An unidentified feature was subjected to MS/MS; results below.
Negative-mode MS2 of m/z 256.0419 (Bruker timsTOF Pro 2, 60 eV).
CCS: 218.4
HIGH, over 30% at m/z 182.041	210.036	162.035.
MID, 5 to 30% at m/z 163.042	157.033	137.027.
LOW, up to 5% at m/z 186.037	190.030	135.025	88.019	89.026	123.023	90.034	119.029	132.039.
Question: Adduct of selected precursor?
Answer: [M-H]-
Question: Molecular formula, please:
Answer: C14H8FNO3
Question: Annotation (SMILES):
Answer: O=C(O)c1ccc2noc(-c3ccc(F)cc3)c2c1
Question: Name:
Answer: 3-(4-fluorophenyl)-2,1-benzoxazole-5-carboxylic acid
